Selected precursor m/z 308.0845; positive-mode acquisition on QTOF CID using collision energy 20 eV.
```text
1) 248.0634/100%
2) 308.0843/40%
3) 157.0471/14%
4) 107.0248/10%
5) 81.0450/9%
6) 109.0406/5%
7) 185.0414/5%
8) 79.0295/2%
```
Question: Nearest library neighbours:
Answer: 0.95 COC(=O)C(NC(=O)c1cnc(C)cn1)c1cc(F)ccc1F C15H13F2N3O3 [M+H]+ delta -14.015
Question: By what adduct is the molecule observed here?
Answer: [M+H]+
Question: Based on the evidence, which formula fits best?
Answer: C14H11F2N3O3
Question: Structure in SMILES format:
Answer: c1cnc(C(=O)NC(C(=O)OC)c2cc(F)ccc2F)cn1
